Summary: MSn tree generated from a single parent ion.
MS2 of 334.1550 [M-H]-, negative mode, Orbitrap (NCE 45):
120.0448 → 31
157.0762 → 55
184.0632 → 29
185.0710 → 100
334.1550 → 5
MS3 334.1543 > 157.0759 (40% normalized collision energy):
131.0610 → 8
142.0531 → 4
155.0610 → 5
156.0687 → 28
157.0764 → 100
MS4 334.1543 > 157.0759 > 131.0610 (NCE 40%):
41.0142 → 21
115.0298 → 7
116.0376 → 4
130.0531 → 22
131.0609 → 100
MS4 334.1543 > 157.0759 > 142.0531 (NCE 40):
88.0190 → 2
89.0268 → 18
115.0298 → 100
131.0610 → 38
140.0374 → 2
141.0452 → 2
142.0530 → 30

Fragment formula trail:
C20H20N3O2- -(C10H11NO2)-> C10H9N2- -(C2H2)-> C8H7N2-
C20H20N3O2- -(C10H11NO2)-> C10H9N2- -(CH3)-> C9H6N2-
1. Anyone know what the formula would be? C20H21N3O2
2. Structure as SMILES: c1cc(N2CC(c3nc4ccc(C)cc4[nH]3)CC2=O)ccc1OCC
